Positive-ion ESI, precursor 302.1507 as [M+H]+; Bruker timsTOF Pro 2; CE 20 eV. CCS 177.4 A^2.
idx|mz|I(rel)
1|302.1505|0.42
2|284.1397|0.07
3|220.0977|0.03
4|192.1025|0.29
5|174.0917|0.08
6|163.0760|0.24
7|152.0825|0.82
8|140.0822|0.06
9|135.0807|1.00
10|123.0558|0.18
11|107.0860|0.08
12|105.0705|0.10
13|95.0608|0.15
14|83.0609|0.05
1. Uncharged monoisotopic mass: 301.1426
2. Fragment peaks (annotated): 192.1025 C11H14NO2+; 174.0917 C11H12NO+; 163.0760 C10H11O2+; 152.0825 C7H10N3O+; 135.0807 C9H11O+; 123.0558 C6H7N2O+; 105.0705 C8H9+; 95.0608 C5H7N2+
3. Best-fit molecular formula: C16H19N3O3
4. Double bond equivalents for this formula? 9
5. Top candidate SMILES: Cc1ccc(OCC(=O)NCc2nc(C3CC3)no2)cc1C
